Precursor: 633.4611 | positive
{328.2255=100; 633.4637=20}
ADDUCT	[2M+Na]+
FORMULA	C19H31NO2
PRECURSOR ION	C38H62N2NaO4+
FRAGMENTS	328.2255 C19H31NNaO2+
INSTRUMENT	Bruker timsTOF Pro 2
COLLISION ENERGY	20 eV
CCS	257.4
